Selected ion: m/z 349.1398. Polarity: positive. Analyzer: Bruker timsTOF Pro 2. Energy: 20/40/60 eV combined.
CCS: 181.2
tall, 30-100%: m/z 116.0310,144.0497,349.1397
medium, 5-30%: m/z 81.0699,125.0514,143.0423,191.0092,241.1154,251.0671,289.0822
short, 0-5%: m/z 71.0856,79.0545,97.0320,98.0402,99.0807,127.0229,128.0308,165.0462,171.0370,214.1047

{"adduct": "[M+H]+", "formula": "C15H22F2N2O3S", "smiles": "CCCS(=O)(=O)Nc1cc(NC(=O)CCC(C)C)c(F)cc1F"}
